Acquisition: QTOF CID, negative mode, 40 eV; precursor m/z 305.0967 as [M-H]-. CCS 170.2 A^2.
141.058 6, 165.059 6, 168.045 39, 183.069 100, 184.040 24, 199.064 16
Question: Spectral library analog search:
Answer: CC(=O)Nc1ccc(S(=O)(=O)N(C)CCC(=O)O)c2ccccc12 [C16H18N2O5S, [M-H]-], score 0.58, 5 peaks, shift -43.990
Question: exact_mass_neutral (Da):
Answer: 306.1038
Question: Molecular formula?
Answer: C15H18N2O3S
Question: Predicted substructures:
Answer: amide, sulfonamide, benzene ring
Question: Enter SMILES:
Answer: CCN(C)S(=O)(=O)c1ccc(NC(C)=O)c2ccccc12
